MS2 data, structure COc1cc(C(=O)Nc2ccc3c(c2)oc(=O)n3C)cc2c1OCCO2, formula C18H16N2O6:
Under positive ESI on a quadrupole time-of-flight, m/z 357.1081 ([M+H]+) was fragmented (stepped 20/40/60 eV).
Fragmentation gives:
add_peak(77.0389, 3) (C6H5+)
add_peak(79.0542, 3) (C6H7+)
add_peak(81.0334, 3)
add_peak(92.0503, 2) (C6H6N+)
add_peak(94.0056, 3)
add_peak(95.0496, 3) (C6H7O+)
add_peak(107.0134, 16) (C6H3O2+)
add_peak(107.0496, 5) (C7H7O+)
add_peak(109.0293, 8) (C6H5O2+)
add_peak(109.0655, 2) (C7H9O+)
add_peak(111.0449, 2) (C6H7O2+)
add_peak(136.0523, 3) (C8H8O2+)
add_peak(137.0241, 19) (C7H5O3+)
add_peak(152.0472, 5) (C8H8O3+)
add_peak(163.0508, 17) (C8H7N2O2+)
add_peak(165.0552, 28) (C9H9O3+)
add_peak(167.0712, 42) (C9H11O3+)
add_peak(191.0457, 14) (C9H7N2O3+)
add_peak(193.0503, 100) (C10H9O4+)
add_peak(357.1088, 76) (C18H17N2O6+)
